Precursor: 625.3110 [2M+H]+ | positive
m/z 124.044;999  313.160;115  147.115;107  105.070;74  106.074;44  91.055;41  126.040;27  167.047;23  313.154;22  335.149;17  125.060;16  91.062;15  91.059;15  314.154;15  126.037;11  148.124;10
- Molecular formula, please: C15H24N2O3S
- Can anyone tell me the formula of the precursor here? C30H49N4O6S2+
- Peak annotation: 147.115 C11H15+, 124.044 C3H10NO2S+, 105.070 C8H9+, 91.055 C7H7+
- Which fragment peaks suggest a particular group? 91.055 = benzyl/tropylium
- Structural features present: sulfone, urea, benzene ring
- SMILES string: CC(C)CC(NC(=O)NCCS(C)(=O)=O)c1ccccc1
- Instrument: Bruker timsTOF Pro 2
- Which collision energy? 40 eV
- CCS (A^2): 247.5
